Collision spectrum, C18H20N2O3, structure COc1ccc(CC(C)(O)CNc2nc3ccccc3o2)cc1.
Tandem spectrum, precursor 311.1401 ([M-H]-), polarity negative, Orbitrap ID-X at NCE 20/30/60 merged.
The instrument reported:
**over 30%** 189.0662 132.0322
**5 to 30%** 311.1398 106.0418 118.0292 108.0449 133.0400
**up to 5%** 70.0292 44.9977 119.0610
